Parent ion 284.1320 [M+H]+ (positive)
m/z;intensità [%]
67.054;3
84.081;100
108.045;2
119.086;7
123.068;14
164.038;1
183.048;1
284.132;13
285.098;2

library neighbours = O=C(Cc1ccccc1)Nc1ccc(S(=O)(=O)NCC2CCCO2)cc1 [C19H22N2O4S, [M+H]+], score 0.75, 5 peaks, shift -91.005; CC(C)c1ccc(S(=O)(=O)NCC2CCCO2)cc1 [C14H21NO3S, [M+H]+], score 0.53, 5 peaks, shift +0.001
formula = C14H21NO3S
precursor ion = C14H22NO3S+
fragments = 119.086 C9H11+; 84.081 C5H10N+
smiles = Cc1cc(C)c(S(=O)(=O)NCC2CCCO2)c(C)c1
name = 2,4,6-trimethyl-N-[(oxolan-2-yl)methyl]benzene-1-sulfonamide
instrument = Bruker timsTOF Pro 2
collision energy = 20 eV
ccs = 165.7
